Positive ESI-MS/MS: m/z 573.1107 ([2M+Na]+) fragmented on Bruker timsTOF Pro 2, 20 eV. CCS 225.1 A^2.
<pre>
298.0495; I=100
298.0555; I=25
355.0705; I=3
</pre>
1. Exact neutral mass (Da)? 275.0616
2. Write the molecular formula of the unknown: C14H13NO3S
